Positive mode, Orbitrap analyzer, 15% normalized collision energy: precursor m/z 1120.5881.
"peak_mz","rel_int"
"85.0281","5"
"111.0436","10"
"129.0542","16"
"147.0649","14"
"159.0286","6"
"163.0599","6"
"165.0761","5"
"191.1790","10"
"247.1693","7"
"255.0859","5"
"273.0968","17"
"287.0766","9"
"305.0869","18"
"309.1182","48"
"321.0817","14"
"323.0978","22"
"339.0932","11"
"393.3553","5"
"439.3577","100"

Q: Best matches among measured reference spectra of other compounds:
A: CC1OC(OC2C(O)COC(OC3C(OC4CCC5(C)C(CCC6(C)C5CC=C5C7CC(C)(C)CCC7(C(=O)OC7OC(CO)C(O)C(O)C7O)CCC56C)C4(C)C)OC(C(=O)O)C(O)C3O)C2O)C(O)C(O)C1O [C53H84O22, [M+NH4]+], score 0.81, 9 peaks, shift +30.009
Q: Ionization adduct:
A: [M+NH4]+
Q: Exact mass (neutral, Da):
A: 1102.5560
Q: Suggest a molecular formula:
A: C54H86O23
Q: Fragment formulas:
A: 163.0599 C6H11O5+; 159.0286 C6H7O5+; 147.0649 C6H11O4+; 129.0542 C6H9O3+; 111.0436 C6H7O2+
Q: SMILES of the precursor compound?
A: CC1OC(OC2C(C(=O)O)OC(OC3CCC4(C)C(CCC5(C)C4CC=C4C6CC(C)(C)CCC6(C(=O)OC6OC(CO)C(O)C(O)C6O)CCC45C)C3(C)C)C(OC3OC(CO)C(O)C(O)C3O)C2O)C(O)C(O)C1O
Q: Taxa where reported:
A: Schefflera arboricola
